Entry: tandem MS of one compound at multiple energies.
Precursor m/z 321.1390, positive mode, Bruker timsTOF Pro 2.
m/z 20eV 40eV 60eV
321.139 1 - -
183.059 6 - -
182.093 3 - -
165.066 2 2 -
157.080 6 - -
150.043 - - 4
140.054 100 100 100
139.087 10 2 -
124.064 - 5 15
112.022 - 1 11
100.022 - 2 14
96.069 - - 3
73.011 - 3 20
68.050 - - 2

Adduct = [M+H]+
Fragments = 140.054 C7H10NS+; 124.064 C6H8N2O+; 100.022 C4H6NS+
Formula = C15H20N4O2S
Smiles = COc1ncc(C)cc1NC(=O)NC(C)(C)c1nc(C)cs1
